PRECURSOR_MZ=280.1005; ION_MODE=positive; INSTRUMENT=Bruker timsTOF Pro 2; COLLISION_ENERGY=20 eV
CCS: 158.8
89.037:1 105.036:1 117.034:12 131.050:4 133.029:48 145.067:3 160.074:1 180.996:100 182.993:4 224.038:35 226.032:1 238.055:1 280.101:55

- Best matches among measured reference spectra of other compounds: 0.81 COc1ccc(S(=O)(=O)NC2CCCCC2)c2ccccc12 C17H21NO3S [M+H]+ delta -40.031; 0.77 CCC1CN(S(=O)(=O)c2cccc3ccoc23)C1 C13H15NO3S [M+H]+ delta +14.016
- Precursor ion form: [M+H-H2O]+
- Candidate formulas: C12H13F2N5O2 (+0.2 ppm), C14H19NO4S (+1.0 ppm), C7H14ClF2N9 (+3.1 ppm); 32 CHNOPSFCl formulas within 10 ppm
- Formula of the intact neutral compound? C14H19NO4S
- Determine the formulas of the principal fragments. 224.038 C10H10NO3S+; 180.996 C8H5O3S+; 117.034 C8H5O+
- NEUTRAL_LOSSES: C4H8 (butene) to 224.038
- Proposed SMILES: c1ccc2cc(S(=O)(=O)N(CCO)CCCC)oc2c1
